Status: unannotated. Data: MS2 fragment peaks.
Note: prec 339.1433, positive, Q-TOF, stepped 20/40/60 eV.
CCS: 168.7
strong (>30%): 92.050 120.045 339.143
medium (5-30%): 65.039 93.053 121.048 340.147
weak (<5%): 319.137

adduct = [M+H]+
neutral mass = 338.1354
fragments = 319.137 C16H17F2N4O+, 120.045 C7H6NO+, 92.050 C6H6N+, 65.039 C5H5+
neutral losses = FH (hydrogen fluoride) to 319.137
formula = C16H17F3N4O
rdbe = 9
groups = amide, pyridine, piperidine, imidazole, trifluoromethyl
smiles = Cc1ncccc1C(=O)N1CCCC(c2ncc(C(F)(F)F)[nH]2)C1
